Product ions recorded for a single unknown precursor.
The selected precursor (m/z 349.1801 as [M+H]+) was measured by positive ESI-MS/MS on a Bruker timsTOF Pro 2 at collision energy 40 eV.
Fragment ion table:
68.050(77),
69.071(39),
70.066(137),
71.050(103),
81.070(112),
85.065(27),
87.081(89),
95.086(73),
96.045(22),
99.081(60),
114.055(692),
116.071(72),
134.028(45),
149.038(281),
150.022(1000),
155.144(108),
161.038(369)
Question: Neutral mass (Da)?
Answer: 348.1719
Question: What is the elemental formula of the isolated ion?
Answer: C15H29N2O5S+
Question: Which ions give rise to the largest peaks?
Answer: 161.038 C5H9N2O2S+; 150.022 C4H8NO3S+; 114.055 C5H8NO2+
Question: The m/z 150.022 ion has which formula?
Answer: C4H8NO3S+
Question: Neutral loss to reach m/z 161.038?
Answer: C10H20O3
Question: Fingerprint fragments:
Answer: 70.066 = pyrrolinium (proline/pyrrolidine immonium)
Question: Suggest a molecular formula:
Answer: C15H28N2O5S
Question: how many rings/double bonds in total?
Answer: 3
Question: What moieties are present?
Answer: carboxylic acid, sulfonamide, pyrrolidine
Question: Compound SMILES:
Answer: CC(C)(C)C1OCCCC1CNS(=O)(=O)N1CCCC1C(=O)O
Question: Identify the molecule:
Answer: 1-{[(2-tert-butyloxan-3-yl)methyl]sulfamoyl}pyrrolidine-2-carboxylic acid
